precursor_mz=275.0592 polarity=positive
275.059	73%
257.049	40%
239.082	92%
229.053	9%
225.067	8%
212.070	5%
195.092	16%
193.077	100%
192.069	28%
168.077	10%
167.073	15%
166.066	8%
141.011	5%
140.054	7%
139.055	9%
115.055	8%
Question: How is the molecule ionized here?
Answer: [M+H]+
Question: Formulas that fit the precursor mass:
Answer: C14H11ClN2O2 (+3.7 ppm), C9H16F2O3S2 (+3.8 ppm), C9H17ClFO4P (-6.5 ppm), C10H15N2O3PS (-7.9 ppm); 44 CHNOPSFCl formulas within 10 ppm
Question: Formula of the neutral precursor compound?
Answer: C14H11ClN2O2
Question: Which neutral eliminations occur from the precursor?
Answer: H2O (water) to 257.049; ClH (hydrogen chloride) to 239.082
Question: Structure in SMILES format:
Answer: CC(=Cc1ccc(C(=O)O)cc1Cl)c1cnccn1
Question: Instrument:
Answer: Bruker timsTOF Pro 2
Question: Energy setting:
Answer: stepped 20/40/60 eV
Question: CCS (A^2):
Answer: 171.6
